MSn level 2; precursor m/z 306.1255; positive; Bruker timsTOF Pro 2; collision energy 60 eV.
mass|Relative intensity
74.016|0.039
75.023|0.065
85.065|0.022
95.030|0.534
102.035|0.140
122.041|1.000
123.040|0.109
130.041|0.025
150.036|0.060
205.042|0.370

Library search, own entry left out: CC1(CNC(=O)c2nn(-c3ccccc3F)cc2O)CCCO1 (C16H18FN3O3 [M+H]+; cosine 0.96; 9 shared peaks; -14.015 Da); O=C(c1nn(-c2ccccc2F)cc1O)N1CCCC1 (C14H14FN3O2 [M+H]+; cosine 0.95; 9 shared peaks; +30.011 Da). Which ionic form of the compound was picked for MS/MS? [M+H]+. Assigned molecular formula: C15H16FN3O3. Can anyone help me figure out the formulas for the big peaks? 205.042 C10H6FN2O2+, 95.030 C6H4F+, 75.023 C6H3+. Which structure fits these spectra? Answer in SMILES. O=C(NCC1CCCO1)c1nn(-c2ccccc2F)cc1O.
